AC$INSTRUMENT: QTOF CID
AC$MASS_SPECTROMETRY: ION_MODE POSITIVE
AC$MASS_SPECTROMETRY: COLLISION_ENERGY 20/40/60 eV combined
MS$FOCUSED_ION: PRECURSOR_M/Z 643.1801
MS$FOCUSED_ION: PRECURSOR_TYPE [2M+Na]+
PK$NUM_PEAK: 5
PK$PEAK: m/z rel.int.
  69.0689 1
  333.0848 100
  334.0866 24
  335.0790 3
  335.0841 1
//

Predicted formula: C15H16F2N2OS
Compound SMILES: CC(C)c1nc(C(C)NC(=O)c2cccc(F)c2F)cs1
